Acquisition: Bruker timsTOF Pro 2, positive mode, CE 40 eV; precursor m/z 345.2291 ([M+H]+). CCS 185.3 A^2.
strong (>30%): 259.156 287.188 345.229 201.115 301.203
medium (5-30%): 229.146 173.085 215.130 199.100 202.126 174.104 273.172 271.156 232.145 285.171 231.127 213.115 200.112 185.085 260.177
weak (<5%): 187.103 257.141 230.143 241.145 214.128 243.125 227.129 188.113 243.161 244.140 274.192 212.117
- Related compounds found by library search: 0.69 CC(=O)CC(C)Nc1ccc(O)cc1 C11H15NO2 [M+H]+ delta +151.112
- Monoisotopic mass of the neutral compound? 344.2212
- Neutral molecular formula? C19H28N4O2
- PRECURSOR_FORMULA: C19H29N4O2+
- Elucidated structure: Cc1cc(N2CCCOC(C)C2)c(C#N)c(N2CCCOC(C)C2)n1
